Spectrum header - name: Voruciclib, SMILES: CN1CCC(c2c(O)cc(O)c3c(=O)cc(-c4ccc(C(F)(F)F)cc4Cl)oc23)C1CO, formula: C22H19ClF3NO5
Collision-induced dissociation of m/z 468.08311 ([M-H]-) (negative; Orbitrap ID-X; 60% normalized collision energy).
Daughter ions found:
65.00288:13 178.08664:24 178.98771:18 244.99784:20 246.07591:16 246.97711:21 345.03702:18 381.01349:100 468.08249:23
